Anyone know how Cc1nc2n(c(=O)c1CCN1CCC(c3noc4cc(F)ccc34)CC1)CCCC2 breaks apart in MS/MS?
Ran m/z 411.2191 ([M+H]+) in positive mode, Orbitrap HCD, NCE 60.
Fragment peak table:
strong (>30%): 191.118 [C11H15N2O+]
medium (5-30%): 110.060
weak (<5%): 69.033
